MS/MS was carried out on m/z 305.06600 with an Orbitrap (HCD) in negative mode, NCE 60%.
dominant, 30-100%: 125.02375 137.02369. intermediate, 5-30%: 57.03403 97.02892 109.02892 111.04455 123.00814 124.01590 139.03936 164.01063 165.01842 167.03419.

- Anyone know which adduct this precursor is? [M-H]-
- Main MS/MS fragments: 139.03936 C7H7O3-; 137.02369 C7H5O3-; 125.02375 C6H5O3-; 109.02892 C6H5O2-; 57.03403 C3H5O-
- Loss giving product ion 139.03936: C8H6O4
- Proposed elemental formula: C15H14O7
- Degree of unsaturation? 9
- Based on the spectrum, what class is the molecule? Flavonoids / Flavans
- Which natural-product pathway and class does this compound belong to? Shikimates and Phenylpropanoids / Flavonoids / Flavan-3-ols
- Which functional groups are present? phenol, alcohol, benzene ring
- Compound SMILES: C1(O)Cc2c(O)cc(O)cc2OC1c1cc(O)c(O)c(O)c1
- Known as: (+)-Gallocatechin
- Which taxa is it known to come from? Camellia sinensis, Vitis vinifera, Acacia mearnsii and 150 more
